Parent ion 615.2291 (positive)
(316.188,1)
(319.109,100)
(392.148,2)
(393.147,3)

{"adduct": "[2M+Na]+", "formula": "C14H20N2O3S", "precursor_ion": "C28H40N4NaO6S2+", "instrument": "Bruker timsTOF Pro 2", "collision_energy": "20 eV", "ccs": "230.1"}
